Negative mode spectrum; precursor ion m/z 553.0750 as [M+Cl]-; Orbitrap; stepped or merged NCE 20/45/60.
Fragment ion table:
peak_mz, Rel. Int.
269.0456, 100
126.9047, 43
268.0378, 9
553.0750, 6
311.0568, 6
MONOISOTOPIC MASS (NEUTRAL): 518.1060. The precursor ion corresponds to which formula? C24H22ClO13-. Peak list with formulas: 311.0568 C17H11O6-, 269.0456 C15H9O5-, 268.0378 C15H8O5-. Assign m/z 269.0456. C15H9O5-. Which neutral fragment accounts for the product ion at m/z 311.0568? C7H11ClO7. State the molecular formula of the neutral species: C24H22O13. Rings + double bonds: 14. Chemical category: Flavonoids. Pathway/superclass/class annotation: Shikimates and Phenylpropanoids / Flavonoids / Flavones. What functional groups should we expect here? carboxylic acid, ester, phenol, alcohol, glycoside, benzene ring. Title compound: 6''-Malonylcosmosiin. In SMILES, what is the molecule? c1(OC2OC(COC(=O)CC(=O)O)C(O)C(O)C2O)cc(O)c2c(=O)cc(-c3ccc(O)cc3)oc2c1.
